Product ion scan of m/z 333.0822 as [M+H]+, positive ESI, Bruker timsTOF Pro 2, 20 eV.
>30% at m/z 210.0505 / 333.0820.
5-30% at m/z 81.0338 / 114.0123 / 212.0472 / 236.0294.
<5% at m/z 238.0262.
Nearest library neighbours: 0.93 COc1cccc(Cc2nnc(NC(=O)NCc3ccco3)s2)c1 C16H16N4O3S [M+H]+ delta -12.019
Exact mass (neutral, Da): 332.0743
Which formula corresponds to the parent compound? C15H13FN4O2S
Common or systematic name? 3-{5-[(4-fluorophenyl)methyl]-1,3,4-thiadiazol-2-yl}-1-[(furan-2-yl)methyl]urea
Propose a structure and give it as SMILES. O=C(NCc1ccco1)Nc1nnc(Cc2ccc(F)cc2)s1
